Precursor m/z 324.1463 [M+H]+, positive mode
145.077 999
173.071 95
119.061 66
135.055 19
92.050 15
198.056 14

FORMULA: C17H17N5O2
FRAGMENTS: 173.071 C10H9N2O+; 145.077 C9H9N2+; 119.061 C7H7N2+
SMILES: Cc1cccn2cc(CC(=O)Nc3ccc(NC(N)=O)cc3)nc12
INSTRUMENT: Bruker timsTOF Pro 2
COLLISION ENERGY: 40 eV
CCS: 182.9
